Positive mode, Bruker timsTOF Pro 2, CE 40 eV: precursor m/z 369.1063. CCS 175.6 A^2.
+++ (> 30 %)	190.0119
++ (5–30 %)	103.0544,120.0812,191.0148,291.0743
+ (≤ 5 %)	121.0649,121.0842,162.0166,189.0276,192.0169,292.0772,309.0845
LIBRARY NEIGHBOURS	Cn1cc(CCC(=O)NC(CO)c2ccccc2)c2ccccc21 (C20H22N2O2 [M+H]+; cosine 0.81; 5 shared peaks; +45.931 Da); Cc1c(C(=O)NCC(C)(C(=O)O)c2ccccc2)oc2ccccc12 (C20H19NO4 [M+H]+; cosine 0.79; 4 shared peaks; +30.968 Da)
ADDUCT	[M+H]+
FORMULA	C17H15F3N2O4
FRAGMENTS	291.0743 C15H10F3N2O+, 190.0119 C7H3F3NO2+, 162.0166 C6H3F3NO+, 120.0812 C8H10N+, 103.0544 C8H7+
SMILES	[nH]1c(C(F)(F)F)ccc(C(=O)NC(Cc2ccccc2)C(=O)OC)c1=O
NAME	methyl (2S)-2-{[2-oxo-6-(trifluoromethyl)-1,2-dihydropyridin-3-yl]formamido}-3-phenylpropanoate
